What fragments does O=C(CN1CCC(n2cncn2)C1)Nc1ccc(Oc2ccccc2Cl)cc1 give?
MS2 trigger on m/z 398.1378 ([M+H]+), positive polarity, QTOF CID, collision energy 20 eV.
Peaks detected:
abundant (above 30% of base peak)	398.138; 151.098; 329.105
less abundant (5-30%)	82.066
CCS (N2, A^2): 203.6
